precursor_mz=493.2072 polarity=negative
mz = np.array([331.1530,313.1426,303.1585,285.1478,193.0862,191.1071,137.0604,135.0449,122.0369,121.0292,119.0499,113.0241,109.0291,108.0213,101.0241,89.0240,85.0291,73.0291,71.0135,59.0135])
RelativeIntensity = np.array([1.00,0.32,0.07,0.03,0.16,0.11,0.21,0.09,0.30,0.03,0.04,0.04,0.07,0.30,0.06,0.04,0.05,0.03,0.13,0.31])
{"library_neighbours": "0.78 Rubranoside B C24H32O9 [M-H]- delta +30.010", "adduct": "[M-H]-", "candidate_formulas": "C25H34O10 (-1.5 ppm), C14H27F5N10O4 (+1.6 ppm), C18H33F2N8O2PS (-1.6 ppm), C21H42Cl2F2N2S2 (+2.1 ppm); 144 CHNOPSFCl formulas within 5 ppm", "formula": "C25H34O10", "precursor_ion": "C25H33O10-", "diagnostic_ions": "59.0135 = acetate or sugar cross-ring ion", "np_class": "Shikimates and Phenylpropanoids; Diarylheptanoids; Linear diarylheptanoids", "smiles": "OCC1OC(OC(CCCCc2ccc(O)c(O)c2)CCc2ccc(O)c(O)c2)C(O)C(O)C1O", "name": "Rubranoside A", "instrument": "Orbitrap ID-X", "collision_energy": "60% (normalized)"}
